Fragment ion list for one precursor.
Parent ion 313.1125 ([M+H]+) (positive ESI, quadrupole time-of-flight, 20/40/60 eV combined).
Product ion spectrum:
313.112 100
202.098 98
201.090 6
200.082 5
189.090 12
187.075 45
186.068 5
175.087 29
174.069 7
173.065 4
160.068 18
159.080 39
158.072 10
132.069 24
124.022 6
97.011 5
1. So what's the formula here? C16H16N4OS
2. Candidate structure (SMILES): c1cc(OC)cc2nc(C)c(N3CCc4ncsc4C3)nc12
